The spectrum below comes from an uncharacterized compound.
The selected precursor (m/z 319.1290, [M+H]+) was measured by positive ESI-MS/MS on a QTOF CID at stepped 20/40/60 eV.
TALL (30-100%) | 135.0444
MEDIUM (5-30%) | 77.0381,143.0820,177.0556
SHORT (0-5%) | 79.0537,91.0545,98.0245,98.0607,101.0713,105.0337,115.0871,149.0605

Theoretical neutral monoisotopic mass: 318.1216
Write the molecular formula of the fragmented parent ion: C16H19N2O5+
Base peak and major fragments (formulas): 177.0556 C10H9O3+, 143.0820 C6H11N2O2+, 135.0444 C8H7O2+, 115.0871 C5H11N2O+, 77.0381 C6H5+
Assign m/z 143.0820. C6H11N2O2+
Product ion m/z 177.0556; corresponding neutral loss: C6H10N2O2
Anything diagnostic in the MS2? 135.0444 = methylenedioxybenzyl or methoxybenzoyl; 91.0545 = benzyl/tropylium; 77.0381 = phenyl
Candidate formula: C16H18N2O5
Unsaturation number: 9
Predicted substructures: amide, imide, benzene ring
Which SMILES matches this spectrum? CCN(C(=O)CCc1ccc2c(c1)OCO2)C1CC(=O)NC1=O
